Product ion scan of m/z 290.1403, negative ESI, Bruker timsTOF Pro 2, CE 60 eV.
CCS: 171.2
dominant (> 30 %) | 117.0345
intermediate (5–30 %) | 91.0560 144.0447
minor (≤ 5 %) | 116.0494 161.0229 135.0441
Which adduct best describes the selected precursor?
[M-H]-
Formula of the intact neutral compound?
C16H21NO4
What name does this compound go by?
rac-3-({[(1R,2S)-2-methyl-2-(propan-2-yloxy)cyclopropyl]carbamoyl}methyl)benzoic acid
Structural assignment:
CC(C)OC1(C)CC1NC(=O)Cc1cccc(C(=O)O)c1
